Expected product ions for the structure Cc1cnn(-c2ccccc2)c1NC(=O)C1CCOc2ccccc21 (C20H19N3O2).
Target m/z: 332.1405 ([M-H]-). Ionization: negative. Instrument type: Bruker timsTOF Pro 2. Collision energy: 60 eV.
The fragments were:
79.030: 4%, 105.071: 5%, 106.043: 16%, 107.050: 7%, 115.056: 6%, 117.034: 11%, 130.040: 2%, 131.050: 18%, 133.065: 100%, 159.045: 4%
